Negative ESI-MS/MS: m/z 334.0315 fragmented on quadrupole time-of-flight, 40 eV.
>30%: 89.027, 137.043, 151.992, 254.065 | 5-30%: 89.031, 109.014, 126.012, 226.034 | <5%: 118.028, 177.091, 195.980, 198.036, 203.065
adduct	[M-H]-
neutral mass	335.0383
precursor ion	C16H13ClNO3S-
fragments	254.065 C15H12NOS-, 151.992 C7H3ClNO-, 137.043 C8H9S-, 126.012 C6H5ClN-, 89.027 C6H3N-
formula	C16H14ClNO3S
rdbe	10
groups	carboxylic acid; amide; benzene ring; thiophene; aryl chloride
name	4-chloro-3-(4,5,6,7-tetrahydro-1-benzothiophene-2-amido)benzoic acid
smiles	O=C(O)c1ccc(Cl)c(NC(=O)c2cc3c(s2)CCCC3)c1
